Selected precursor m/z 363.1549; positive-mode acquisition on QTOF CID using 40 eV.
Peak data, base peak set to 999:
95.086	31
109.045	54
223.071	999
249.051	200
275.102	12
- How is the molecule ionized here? [M+H]+
- Formula: C19H23FN2O2S
- Proposed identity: N-{5-[(4-fluorophenyl)methyl]-4-methyl-1,3-thiazol-2-yl}-2,6-dimethyloxane-4-carboxamide
- Proposed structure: Cc1nc(NC(=O)C2CC(C)OC(C)C2)sc1Cc1ccc(F)cc1
